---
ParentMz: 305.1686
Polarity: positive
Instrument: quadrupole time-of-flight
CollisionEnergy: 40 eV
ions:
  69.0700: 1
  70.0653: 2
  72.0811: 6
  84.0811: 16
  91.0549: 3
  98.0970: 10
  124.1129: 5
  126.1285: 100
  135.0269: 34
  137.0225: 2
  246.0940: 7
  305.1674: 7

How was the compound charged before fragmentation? [M+H]+
Monoisotopic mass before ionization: 304.1609
Annotated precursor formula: C17H25N2OS+
Annotated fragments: 246.0940 C14H16NOS+, 135.0269 C8H7S+, 126.1285 C8H16N+, 98.0970 C6H12N+, 84.0811 C5H10N+
Peak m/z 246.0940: C14H16NOS+
Which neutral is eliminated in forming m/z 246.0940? C3H9N
Are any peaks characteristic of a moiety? 91.0549 = benzyl/tropylium; 84.0811 = tetrahydropyridinium (piperidine type)
Assigned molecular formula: C17H24N2OS
Index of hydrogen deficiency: 7
Structural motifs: amide, tertiary amine, thioether, benzene ring, piperidine
Candidate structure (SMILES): CCCN1CCC(NC(=O)C2Cc3ccccc3S2)CC1
What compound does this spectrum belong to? N-(1-propylpiperidin-4-yl)-2,3-dihydro-1-benzothiophene-2-carboxamide
